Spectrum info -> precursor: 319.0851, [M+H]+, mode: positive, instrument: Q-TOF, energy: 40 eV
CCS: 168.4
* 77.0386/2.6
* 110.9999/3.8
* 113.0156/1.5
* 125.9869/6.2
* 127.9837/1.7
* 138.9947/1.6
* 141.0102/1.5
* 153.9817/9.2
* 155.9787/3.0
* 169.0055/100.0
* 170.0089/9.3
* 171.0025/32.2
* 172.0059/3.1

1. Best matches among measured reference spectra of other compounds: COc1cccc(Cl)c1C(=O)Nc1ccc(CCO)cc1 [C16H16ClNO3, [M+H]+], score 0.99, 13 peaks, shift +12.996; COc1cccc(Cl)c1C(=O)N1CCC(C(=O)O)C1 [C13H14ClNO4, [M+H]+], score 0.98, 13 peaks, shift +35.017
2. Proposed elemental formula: C16H15ClN2O3
3. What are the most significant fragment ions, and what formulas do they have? 169.0055 C8H6ClO2+, 153.9817 C7H3ClO2+, 125.9869 C6H3ClO+, 110.9999 C6H4Cl+
4. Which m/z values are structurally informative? 77.0386 = phenyl
5. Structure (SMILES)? COc1cccc(Cl)c1C(=O)N1CC(C)Oc2ncccc21
